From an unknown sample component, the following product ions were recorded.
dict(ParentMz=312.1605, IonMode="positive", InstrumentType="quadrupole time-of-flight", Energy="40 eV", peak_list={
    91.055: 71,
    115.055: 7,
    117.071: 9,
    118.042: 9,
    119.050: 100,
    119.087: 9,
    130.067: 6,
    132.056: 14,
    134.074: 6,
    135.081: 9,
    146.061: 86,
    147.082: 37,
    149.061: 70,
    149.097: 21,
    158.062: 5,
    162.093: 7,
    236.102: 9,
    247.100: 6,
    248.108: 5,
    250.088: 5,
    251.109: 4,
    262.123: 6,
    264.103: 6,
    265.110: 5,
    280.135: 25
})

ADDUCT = [M+H]+
NEUTRAL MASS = 311.1521
PRECURSOR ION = C19H22NO3+
FRAGMENTS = 149.061 C9H9O2+; 147.082 C10H11O+; 146.061 C9H8NO+; 119.050 C8H7O+; 91.055 C7H7+
DIAGNOSTIC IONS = 91.055 = benzyl/tropylium
FORMULA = C19H21NO3
RDBE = 10
GROUPS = amide; methoxy; benzene ring
SMILES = COCc1ccccc1C(=O)N1CCc2cccc(OC)c2C1
